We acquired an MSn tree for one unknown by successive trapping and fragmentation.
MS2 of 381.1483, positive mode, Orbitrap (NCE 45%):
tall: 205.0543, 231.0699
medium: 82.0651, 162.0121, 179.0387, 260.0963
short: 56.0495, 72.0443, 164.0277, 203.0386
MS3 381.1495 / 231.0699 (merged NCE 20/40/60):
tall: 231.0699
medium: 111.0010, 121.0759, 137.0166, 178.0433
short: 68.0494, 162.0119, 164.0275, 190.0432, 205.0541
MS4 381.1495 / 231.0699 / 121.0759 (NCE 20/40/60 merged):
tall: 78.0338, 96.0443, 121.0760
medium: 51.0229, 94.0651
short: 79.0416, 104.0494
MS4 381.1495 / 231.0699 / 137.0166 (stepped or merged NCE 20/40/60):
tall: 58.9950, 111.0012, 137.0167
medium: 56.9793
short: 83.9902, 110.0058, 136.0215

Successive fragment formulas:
C19H21N6OS+, minus C8H10N2O gives C11H11N4S+, minus C4H2N2S gives C7H9N2+
ADDUCT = [M+H]+
FORMULA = C19H20N6OS
SMILES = O=C(CN1CCN(c2ccnc(-c3nccs3)n2)CC1)Nc1ccccc1
